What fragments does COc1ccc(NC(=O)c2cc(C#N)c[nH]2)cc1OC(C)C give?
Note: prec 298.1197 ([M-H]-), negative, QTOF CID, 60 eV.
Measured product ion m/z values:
  122.025 (999)
  94.029 (568) (C5H4NO-)
  91.030 (251) (C5H3N2-)
  169.040 (108)
  116.026 (105) (C6H2N3-)
  136.040 (92) (C7H6NO2-)
  95.013 (90)
  141.046 (56)
  134.025 (51) (C7H4NO2-)
  90.022 (34)
  108.045 (30) (C6H6NO-)
  168.057 (20)
